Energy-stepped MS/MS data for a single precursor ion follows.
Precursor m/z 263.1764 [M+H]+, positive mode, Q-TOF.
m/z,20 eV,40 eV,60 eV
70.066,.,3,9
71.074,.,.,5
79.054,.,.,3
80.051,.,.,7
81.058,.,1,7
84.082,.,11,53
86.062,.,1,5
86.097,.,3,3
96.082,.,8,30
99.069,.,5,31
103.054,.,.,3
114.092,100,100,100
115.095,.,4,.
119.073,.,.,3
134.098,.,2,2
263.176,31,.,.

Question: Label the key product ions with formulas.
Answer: 114.092 C6H12NO+; 99.069 C5H9NO+; 96.082 C6H10N+; 84.082 C5H10N+
Question: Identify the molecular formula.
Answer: C15H22N2O2
Question: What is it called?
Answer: N-(3-ethylphenyl)-2-(2-methylmorpholin-4-yl)acetamide
Question: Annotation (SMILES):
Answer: CCc1cccc(NC(=O)CN2CCOC(C)C2)c1
